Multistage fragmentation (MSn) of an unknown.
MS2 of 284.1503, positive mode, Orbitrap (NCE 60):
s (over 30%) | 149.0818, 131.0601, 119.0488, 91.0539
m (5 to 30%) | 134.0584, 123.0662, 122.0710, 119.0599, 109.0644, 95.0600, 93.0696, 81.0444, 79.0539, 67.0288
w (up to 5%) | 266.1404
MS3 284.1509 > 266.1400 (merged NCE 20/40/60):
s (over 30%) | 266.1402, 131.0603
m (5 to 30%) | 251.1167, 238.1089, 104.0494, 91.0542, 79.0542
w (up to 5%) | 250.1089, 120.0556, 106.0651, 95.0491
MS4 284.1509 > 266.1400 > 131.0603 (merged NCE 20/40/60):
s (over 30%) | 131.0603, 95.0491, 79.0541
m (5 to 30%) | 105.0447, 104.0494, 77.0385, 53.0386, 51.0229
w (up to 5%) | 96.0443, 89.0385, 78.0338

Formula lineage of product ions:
C15H18N5O+ -(H2O)-> C15H16N5+
Question: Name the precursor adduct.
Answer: [M+H]+
Question: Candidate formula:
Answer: C15H17N5O
Question: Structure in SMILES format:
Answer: CCc1nn(C)c2n[nH]c(NC(=O)c3ccc(C)cc3)c12
